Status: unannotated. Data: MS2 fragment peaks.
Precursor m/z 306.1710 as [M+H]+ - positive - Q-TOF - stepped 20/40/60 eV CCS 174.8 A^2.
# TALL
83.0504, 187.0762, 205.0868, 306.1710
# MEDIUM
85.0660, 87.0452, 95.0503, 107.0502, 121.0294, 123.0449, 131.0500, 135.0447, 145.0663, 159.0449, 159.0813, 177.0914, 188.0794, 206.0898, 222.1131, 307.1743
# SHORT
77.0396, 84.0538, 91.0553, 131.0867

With [M+H]+ as the ion type, we get M = 306.1710 - 1.0073 = 305.1637.
Entry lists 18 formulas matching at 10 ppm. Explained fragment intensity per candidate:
C10H23N7O2S +1.1 ppm, 75%
C17H23NO4 +3.3 ppm, 91%
C11H24N5O3P +6.7 ppm, 76%
C10H20FN7O3 +8.4 ppm, 79%
Going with C17H23NO4 here - most fragments fit it, +3.3 ppm off, RDBE 7.
Here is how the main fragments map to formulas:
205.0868 C12H13O3+, loss of C5H11NO
187.0762 C12H11O2+, loss of C5H13NO2
123.0449 C7H7O2+, loss of C10H17NO2
121.0294 C7H5O2+, loss of C10H19NO2
83.0504 C5H7O+, loss of C12H17NO3
Portions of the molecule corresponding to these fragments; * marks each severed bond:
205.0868 *C(=O)c1ccccc1OCC1CCCO1
123.0449 *Oc1ccccc1C(*)=O
121.0294 *Oc1ccccc1C(*)=O
Result: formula C17H23NO4, SMILES O=C(NC1CCOCC1)c1ccccc1OCC1CCCO1
Heads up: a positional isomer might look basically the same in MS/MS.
